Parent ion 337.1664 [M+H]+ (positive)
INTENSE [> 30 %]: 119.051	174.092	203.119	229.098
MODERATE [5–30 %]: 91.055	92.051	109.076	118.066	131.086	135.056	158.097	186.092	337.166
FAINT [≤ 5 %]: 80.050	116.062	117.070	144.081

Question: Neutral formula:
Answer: C19H20N4O2
Question: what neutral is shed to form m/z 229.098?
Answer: C6H8N2
Question: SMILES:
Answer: Cc1ccc(-c2nc(CCNC(=O)NCc3cccnc3)co2)cc1
Question: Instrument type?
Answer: Bruker timsTOF Pro 2
Question: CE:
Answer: 20/40/60 eV combined
Question: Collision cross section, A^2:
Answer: 177.9
